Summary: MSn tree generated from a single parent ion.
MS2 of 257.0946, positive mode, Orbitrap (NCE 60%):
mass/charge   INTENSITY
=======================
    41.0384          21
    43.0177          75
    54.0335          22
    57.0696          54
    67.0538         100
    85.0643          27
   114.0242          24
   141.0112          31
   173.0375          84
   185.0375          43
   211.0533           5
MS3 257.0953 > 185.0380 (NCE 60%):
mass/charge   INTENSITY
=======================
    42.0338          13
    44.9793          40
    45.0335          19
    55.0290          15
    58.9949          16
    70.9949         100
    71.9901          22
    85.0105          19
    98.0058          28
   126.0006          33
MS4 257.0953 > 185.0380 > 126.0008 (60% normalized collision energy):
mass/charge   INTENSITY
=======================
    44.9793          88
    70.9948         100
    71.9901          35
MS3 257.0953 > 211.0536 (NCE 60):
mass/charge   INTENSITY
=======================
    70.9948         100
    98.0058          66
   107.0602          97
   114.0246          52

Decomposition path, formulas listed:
C11H17N2O3S+ -(C4H8O)-> C7H9N2O2S+ -(C2H5NO)-> C5H4NOS+
C11H17N2O3S+ -(C2H6O)-> C9H11N2O2S+
- Adduct: [M+H]+
- Candidate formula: C11H16N2O3S
- Proposed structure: COC(=O)c1sc(NCC2CCCO2)nc1C
